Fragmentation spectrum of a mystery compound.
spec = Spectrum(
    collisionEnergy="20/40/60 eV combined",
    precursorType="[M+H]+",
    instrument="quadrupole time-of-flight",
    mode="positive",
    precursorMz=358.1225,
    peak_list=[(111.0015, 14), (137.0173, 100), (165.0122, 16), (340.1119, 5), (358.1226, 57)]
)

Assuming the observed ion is [M+H]+, M is 358.1225 - 1.0073 = 357.1152 Da.
The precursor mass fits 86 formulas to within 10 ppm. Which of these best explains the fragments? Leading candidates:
C18H19N3O3S +1.4 ppm, 100%
C13H20ClN7OS +3.8 ppm, 100%
C12H20N7O2PS +4.3 ppm, 100%
Equal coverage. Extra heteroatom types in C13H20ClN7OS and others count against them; C18H19N3O3S stands (+1.4 ppm, RDBE 11).
Given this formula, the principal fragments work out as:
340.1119 C18H18N3O2S+, loss of water (H2O)
165.0122 C7H5N2OS+, loss of C11H15NO2
137.0173 C6H5N2S+, loss of C12H15NO3
Candidate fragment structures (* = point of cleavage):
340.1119 *CCCC(*)COc1cccc(NC(=O)Cc2cn3ccsc3n2)c1
165.0122 *C(=O)Cc1cn2ccsc2n1
137.0173 *Cc1cn2ccsc2n1
Output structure O=C(Cc1cn2ccsc2n1)Nc1cccc(OCC2CCCO2)c1, formula C18H19N3O3S.
